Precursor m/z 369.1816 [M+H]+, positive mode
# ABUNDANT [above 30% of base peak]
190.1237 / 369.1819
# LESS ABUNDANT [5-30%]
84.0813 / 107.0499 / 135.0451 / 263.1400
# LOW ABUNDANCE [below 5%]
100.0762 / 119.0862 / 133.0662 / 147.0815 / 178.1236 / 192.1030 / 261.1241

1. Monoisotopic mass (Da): 368.1736
2. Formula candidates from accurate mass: C21H30ClFS (+0.7 ppm), C13H26ClFN6O3 (+1.2 ppm), C21H24N2O4 (+1.9 ppm), C18H28ClF3O2 (+3.6 ppm), C15H26F2N2O6 (-4.3 ppm); 69 CHNOPSFCl formulas within 10 ppm
3. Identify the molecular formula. C21H24N2O4
4. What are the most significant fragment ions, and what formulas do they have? 190.1237 C12H16NO+; 135.0451 C8H7O2+; 84.0813 C5H10N+
5. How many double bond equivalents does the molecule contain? 11
6. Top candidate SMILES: CC1CN(C(C)C(=O)NCc2ccc(C(=O)O)cc2)Cc2ccccc2O1
7. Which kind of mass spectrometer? Bruker timsTOF Pro 2
8. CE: stepped 20/40/60 eV
9. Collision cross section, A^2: 192.7
